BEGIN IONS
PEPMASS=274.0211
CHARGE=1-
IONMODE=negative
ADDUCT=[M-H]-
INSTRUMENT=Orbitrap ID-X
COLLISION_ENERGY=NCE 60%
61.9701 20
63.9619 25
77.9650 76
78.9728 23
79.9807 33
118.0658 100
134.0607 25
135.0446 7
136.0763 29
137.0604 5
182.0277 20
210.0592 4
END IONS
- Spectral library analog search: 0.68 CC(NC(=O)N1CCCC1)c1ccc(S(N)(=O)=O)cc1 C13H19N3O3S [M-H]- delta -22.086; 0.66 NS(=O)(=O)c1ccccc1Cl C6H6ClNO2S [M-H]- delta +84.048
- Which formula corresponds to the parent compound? C10H13NO4S2
- Assign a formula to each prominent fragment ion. 210.0592 C10H12NO2S-, 182.0277 C8H8NO2S-, 79.9807 H2NO2S-, 78.9728 HNO2S-, 77.9650 NO2S-, 63.9619 O2S-, 61.9701 NOS-
- Neutral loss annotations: O2S (sulfur dioxide) to 210.0592
- Compound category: Organoheterocyclic compounds > Thiochromanes
- 2D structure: Cc1cc2c(cc1S(N)(=O)=O)S(=O)(=O)CCC2
- Proper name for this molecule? meticrane
